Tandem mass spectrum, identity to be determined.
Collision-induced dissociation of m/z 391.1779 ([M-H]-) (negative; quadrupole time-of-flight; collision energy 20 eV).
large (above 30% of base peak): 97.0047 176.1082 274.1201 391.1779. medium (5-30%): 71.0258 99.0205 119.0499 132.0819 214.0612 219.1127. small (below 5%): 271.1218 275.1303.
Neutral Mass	392.1848
Precursor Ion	C22H23N4O3-
Fragments	274.1201 C14H16N3O3-, 214.0612 C11H8N3O2-, 176.1082 C11H14NO-, 132.0819 C9H10N-, 119.0499 C8H7O-
Formula	C22H24N4O3
Rdbe	13
Groups	urea; benzene ring; morpholine
Smiles	CC1CN(C(=O)NCc2nc(Cc3ccccc3)no2)CC(c2ccccc2)O1
